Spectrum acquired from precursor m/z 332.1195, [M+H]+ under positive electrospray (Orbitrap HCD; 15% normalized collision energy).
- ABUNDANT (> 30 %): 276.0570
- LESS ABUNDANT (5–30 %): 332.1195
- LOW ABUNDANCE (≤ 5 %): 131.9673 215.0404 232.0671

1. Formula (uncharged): C14H22ClN3O2S
2. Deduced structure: c1(CN2CCC(NC(=O)OC(C)(C)C)CC2)cnc(Cl)s1
